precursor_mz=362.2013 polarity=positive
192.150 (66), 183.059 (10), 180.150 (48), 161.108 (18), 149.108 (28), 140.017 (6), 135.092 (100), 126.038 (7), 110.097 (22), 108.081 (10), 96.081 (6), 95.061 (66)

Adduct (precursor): [M+H]+. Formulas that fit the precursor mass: C18H27N5OS (+1.1 ppm), C20H25F2N3O (-7.0 ppm), C22H29ClFN (-8.9 ppm), C15H23N9O2 (-9.5 ppm); 38 CHNOPSFCl formulas within 10 ppm. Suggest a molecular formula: C18H27N5OS. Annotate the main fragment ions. 192.150 C11H18N3+, 180.150 C10H18N3+, 149.108 C9H13N2+, 135.092 C8H11N2+, 95.061 C5H7N2+. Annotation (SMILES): Cc1cscc1NC(=O)N(C)CC1CCCN(C)C1c1cnn(C)c1. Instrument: Bruker timsTOF Pro 2. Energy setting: 40 eV. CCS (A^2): 188.9.
